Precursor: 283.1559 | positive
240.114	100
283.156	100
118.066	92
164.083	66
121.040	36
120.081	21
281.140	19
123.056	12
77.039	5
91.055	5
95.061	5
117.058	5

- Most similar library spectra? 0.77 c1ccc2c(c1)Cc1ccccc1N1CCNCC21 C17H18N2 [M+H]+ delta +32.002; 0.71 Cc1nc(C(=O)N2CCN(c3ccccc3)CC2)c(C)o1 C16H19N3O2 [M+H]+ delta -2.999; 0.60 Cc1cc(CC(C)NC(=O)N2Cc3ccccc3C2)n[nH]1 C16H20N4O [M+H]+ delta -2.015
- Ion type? [M+H]+
- Anyone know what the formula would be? C16H18N4O
- Peak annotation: 240.114 C14H14N3O+, 164.083 C8H10N3O+, 118.066 C8H8N+
- Report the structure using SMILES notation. CN1CCc2[nH]nc(C(=O)N3Cc4ccccc4C3)c2C1
- MS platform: Bruker timsTOF Pro 2
- Energy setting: stepped 20/40/60 eV
- Collision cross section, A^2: 174.0
